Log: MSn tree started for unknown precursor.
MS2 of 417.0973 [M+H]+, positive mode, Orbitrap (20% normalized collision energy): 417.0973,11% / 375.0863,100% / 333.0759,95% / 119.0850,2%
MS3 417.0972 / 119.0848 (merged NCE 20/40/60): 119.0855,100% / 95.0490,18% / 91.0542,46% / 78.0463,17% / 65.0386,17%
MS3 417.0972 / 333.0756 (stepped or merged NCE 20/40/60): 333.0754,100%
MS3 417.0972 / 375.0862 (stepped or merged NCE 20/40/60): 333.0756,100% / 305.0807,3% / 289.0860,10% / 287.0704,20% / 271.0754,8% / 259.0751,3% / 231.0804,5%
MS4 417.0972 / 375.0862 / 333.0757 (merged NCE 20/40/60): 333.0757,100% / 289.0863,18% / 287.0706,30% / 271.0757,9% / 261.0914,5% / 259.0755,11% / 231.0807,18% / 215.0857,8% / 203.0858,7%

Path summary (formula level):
C24H17O7+, minus C4H4O2 gives C20H13O5+
C24H17O7+, minus C2H2O gives C22H15O6+, minus C2H2O gives C20H13O5+
{"formula": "C24H16O7", "class": "Benzopyrans / 1-benzopyrans", "name": "Fluorescein diacetate", "smiles": "CC(=O)Oc1ccc2c(c1)Oc1cc(OC(C)=O)ccc1C21OC(=O)c2ccccc21"}
